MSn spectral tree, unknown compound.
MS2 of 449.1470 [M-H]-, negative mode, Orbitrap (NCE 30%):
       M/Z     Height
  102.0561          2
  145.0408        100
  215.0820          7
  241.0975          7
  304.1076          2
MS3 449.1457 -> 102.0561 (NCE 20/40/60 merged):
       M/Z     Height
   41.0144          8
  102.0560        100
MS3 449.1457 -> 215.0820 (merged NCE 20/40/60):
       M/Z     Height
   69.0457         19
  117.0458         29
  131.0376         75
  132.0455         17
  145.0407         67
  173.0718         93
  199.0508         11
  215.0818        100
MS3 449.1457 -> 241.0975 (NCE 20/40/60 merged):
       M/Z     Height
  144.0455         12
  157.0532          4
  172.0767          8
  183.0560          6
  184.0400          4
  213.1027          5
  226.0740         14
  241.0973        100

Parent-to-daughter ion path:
C23H21N4O6- -(C19H13N3O4)-> C4H8NO2-
C23H21N4O6- -(C11H10N2O4)-> C12H11N2O2-
C23H21N4O6- -(C9H8N2O4)-> C14H13N2O2-
Formula: C23H22N4O6
Smiles: CC1(C)C(=O)N2c3ccccc3C(O)(CC(C(=O)O)n3cnc4ccccc4c3=O)C2N1O
